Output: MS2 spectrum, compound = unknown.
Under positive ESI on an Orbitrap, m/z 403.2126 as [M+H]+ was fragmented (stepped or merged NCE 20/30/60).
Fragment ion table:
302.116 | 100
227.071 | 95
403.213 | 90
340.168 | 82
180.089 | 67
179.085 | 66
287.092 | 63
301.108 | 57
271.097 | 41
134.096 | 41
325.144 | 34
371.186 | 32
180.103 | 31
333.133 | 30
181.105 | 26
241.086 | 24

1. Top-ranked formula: C23H30O6
2. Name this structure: Schisanhenol
3. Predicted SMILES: c1c2c(c(OC)c(OC)c1OC)-c1c(cc(OC)c(OC)c1O)CC(C)C(C)C2
4. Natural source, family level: Schisandraceae
